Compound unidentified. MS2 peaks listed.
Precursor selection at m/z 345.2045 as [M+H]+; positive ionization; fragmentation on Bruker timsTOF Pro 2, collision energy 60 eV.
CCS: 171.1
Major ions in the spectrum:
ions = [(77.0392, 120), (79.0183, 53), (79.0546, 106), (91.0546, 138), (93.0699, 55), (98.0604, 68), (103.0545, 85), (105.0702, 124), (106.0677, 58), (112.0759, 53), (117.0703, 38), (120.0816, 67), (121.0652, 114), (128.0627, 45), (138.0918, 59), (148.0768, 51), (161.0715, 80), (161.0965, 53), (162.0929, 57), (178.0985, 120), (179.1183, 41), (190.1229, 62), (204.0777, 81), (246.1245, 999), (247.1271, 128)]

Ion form [M+H]+; neutral M computed as 345.2045 - 1.0073 = 344.1972.
10 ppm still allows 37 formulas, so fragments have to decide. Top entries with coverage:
C17H24N6O2 +3.3 ppm, 93%
C21H28O4 -4.5 ppm, 75%
C12H25ClN10 +5.8 ppm, 86%
Chosen: C17H24N6O2. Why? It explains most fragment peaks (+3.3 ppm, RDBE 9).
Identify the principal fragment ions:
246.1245 C13H16N3O2+, loss of C4H9N3
204.0777 C10H10N3O2+, loss of C7H15N3
178.0985 C9H12N3O+, loss of C8H13N3O
161.0715 C9H9N2O+, loss of C8H16N4O
138.0918 C8H12NO+, loss of C9H13N5O
121.0652 C8H9O+, loss of C9H16N6O
120.0816 C8H10N+, loss of C9H15N5O2
112.0759 C6H10NO+, loss of C11H15N5O
98.0604 C5H8NO+, loss of C12H17N5O
In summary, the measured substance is Cc1nccn1CCCC(=O)N1CCCC(c2cc(C(N)=O)[nH]n2)C1, of composition C17H24N6O2.
